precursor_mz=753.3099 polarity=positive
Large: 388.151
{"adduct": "[2M+Na]+", "formula": "C18H19N7O2", "instrument": "Bruker timsTOF Pro 2", "collision_energy": "20 eV", "ccs": "256.1"}
